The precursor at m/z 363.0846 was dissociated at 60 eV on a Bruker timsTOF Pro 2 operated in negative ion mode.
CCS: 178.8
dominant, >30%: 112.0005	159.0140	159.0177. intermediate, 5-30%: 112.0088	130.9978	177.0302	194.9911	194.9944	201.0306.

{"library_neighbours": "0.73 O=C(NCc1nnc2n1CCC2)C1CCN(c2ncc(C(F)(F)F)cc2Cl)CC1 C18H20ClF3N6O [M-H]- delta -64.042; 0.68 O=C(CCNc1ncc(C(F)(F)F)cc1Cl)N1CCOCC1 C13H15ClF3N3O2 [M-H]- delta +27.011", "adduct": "[M-H]-", "candidate_formulas": "C11H19F3N2O6S (+0.8 ppm), C14H16ClF3N4O2 (+1.3 ppm), C13H16F3N4O3P (+1.8 ppm), C10H9F5N10 (-3.6 ppm), C11H23Cl2FN4O2S (+4.4 ppm); 136 CHNOPSFCl formulas within 10 ppm", "formula": "C14H16ClF3N4O2", "fragments": "194.9944 C6H3ClF3N2-; 159.0177 C6H2F3N2-", "smiles": "CC(=O)N1CCN(CC(=O)Nc2ncc(C(F)(F)F)cc2Cl)CC1"}
